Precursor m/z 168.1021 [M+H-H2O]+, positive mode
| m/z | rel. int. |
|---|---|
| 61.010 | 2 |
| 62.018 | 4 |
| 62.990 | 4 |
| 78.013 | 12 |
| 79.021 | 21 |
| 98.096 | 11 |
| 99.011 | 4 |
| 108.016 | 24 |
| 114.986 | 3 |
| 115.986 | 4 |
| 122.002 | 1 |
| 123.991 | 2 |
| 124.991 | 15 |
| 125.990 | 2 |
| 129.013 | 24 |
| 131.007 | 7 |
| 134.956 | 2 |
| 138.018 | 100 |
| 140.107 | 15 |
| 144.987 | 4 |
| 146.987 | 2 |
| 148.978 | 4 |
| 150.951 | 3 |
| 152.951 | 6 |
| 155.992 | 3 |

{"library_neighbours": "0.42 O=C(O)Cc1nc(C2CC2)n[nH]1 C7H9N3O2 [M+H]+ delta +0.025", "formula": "C9H15NO3", "precursor_ion": "C9H14NO2+", "smiles": "CC(=O)NC(C(=O)O)C1CCCC1", "instrument": "Orbitrap ID-X", "collision_energy": "NCE 15%"}
